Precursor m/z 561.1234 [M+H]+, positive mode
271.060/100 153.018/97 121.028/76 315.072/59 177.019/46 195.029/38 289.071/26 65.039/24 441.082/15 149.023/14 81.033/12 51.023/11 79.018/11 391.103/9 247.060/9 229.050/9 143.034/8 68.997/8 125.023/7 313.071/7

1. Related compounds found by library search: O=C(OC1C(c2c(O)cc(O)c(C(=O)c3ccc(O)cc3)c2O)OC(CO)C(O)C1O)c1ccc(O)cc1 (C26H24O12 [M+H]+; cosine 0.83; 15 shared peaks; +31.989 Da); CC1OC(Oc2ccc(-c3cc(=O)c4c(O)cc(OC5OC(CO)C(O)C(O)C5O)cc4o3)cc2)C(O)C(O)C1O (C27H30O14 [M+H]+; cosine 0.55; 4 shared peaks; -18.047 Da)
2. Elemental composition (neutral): C26H24O14
3. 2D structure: O=C(OC1C(c2c(O)cc(O)c(C(=O)c3ccc(O)cc3)c2O)OC(CO)C(O)C1O)c1cc(O)c(O)c(O)c1
4. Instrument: Orbitrap ID-X, MSn scans merged into one pseudo-MS2
5. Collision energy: NCE 15/20/40/60 merged
